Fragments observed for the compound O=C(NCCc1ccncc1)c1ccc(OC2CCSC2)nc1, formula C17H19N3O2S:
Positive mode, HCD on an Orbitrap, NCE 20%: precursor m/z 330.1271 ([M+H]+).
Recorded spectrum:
peak 87.0262 / 17; peak 106.0650 / 100; peak 192.0842 / 16; peak 330.1273 / 16
